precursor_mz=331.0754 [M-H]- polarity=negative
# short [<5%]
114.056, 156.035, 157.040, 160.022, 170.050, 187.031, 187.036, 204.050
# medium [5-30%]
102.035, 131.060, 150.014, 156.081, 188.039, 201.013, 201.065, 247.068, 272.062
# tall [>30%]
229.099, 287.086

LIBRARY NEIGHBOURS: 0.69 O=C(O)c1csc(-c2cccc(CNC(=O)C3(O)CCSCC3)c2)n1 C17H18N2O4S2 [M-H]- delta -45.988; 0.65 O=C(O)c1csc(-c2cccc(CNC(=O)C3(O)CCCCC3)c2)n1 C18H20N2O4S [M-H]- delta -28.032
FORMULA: C16H16N2O4S
FRAGMENTS: 287.086 C15H15N2O2S-, 272.062 C14H12N2O2S-, 156.081 C11H10N-, 102.035 C7H4N-
RDBE: 10
GROUPS: carboxylic acid, amide, benzene ring, thiazole
SMILES: O=C(O)c1csc(-c2cccc(CNC(=O)C3CCCO3)c2)n1
INSTRUMENT: Bruker timsTOF Pro 2
COLLISION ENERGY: 40 eV
CCS: 185.8
